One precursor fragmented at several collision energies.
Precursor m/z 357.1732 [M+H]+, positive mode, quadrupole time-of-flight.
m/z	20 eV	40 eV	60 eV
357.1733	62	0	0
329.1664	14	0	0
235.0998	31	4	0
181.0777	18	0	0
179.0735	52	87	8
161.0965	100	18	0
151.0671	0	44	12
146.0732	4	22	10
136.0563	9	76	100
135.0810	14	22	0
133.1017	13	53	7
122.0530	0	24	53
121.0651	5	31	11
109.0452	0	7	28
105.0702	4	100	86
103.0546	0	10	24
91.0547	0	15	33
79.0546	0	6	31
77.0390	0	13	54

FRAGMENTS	235.0998 C11H12FN4O+, 179.0735 C8H8FN4+, 161.0965 C11H13O+, 133.1017 C10H13+, 121.0651 C8H9O+, 109.0452 C7H6F+, 105.0702 C8H9+, 103.0546 C8H7+
FORMULA	C19H21FN4O2
SMILES	Cc1cc(-c2nnn(CC(O)COc3c(C)cccc3C)n2)ccc1F
